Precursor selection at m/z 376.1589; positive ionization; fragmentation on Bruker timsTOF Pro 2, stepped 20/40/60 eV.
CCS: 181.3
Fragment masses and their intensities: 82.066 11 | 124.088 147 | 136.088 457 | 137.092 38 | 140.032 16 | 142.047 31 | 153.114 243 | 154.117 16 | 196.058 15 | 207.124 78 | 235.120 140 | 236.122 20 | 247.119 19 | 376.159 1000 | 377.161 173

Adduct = [M+H]+
Neutral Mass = 375.1507
Fragments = 235.120 C11H15N4O2+; 207.124 C10H15N4O+; 142.047 C7H6F2N+
Formula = C18H19F2N5O2
Rdbe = 11
Groups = amide; lactam; benzene ring; aryl fluoride
Smiles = O=C(NCc1nnc2n1CCCC2)C1CC(=O)N(c2ccc(F)cc2F)C1
